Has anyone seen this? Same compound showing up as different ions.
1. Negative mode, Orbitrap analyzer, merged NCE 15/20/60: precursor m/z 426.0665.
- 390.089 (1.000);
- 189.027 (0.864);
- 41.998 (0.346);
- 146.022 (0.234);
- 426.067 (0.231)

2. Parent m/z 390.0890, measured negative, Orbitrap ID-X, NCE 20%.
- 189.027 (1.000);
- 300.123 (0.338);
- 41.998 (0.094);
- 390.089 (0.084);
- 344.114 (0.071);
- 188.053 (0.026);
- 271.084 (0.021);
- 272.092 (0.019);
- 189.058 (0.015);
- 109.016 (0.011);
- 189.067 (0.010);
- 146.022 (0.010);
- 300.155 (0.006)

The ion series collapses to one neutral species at 391.0971 from 426.0665 as [M+Cl]-; 391.0963 from 390.0890 as [M-H]-.
Which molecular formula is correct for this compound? C19H16F3N3OS
Which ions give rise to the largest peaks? from the [M+Cl]- precursor, 390.089 C19H15F3N3OS-, 41.998 CNO-
Structure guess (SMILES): Cc1sc(CCNC(=O)c2ccc(C(F)(F)F)nc2)nc1-c1ccccc1
